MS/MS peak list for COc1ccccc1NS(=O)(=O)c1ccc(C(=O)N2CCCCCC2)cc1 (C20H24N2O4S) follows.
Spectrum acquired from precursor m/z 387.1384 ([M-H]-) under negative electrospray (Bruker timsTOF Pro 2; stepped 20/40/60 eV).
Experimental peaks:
(387.1388 1.00);
(308.1534 0.36);
(202.1239 0.33);
(307.1463 0.26);
(266.0860 0.24);
(218.1196 0.17);
(372.1155 0.05)
